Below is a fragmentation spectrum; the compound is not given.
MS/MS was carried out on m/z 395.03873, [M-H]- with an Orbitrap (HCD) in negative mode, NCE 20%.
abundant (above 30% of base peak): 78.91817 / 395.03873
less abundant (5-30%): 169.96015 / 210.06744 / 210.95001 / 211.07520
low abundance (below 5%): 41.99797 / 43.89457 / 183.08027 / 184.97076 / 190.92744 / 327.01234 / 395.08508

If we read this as [M-H]-, the neutral should be 395.03873 + 1.0073 = 396.0460 Da.
Allowing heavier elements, C20H17BrN2O2 fits at -3.4 ppm (RDBE 13).
Taking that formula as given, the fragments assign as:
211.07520 C14H11O2-, loss of C6H5BrN2
210.95001 C7H4BrN2O-, loss of C13H12O
210.06744 C14H10O2-, loss of C6H6BrN2
169.96015 C6H5BrN-, loss of C14H11NO2
78.91817 Br-, loss of C20H16N2O2; bromide
Cleaved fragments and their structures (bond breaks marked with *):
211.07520 *C(=O)C(O)(c1ccccc1)c1ccccc1
210.95001 *C(=O)NNc1ccccc1Br
210.06744 *C(=O)C(O)(c1ccccc1)c1ccccc1
169.96015 *Nc1ccccc1Br
Result: N'-(2-bromophenyl)-2-hydroxy-2,2-diphenylacetohydrazide | C20H17BrN2O2 | c1ccccc1C(O)(C(=O)NNc1ccccc1Br)c1ccccc1
